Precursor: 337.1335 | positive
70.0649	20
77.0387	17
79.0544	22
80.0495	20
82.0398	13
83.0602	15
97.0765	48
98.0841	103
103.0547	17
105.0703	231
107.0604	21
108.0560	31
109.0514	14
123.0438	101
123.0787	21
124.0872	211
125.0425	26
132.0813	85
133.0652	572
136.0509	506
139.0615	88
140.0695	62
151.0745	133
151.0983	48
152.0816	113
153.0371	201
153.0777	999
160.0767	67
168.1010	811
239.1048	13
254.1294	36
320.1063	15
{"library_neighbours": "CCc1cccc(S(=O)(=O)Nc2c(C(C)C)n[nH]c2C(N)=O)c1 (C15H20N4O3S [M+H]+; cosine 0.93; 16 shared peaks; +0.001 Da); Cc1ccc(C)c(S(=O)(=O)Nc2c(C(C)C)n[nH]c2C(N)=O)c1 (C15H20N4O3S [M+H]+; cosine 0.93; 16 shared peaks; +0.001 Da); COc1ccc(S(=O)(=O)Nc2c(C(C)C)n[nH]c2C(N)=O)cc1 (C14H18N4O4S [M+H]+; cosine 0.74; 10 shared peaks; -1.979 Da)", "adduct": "[M+H]+", "candidate_formulas": "C10H23F3N4OS2 (-0.9 ppm), C15H18ClFN6 (-1.0 ppm), C15H20N4O3S (+1.8 ppm), C12H22Cl2N6O (+9.0 ppm); 66 CHNOPSFCl formulas within 10 ppm", "formula": "C15H20N4O3S", "fragments": "153.0777 C6H9N4O+, 136.0509 C6H6N3O+, 105.0703 C8H9+", "smiles": "Cc1ccc(S(=O)(=O)Nc2c(C(C)C)n[nH]c2C(N)=O)cc1C", "instrument": "Bruker timsTOF Pro 2", "collision_energy": "40 eV", "ccs": "173.6"}
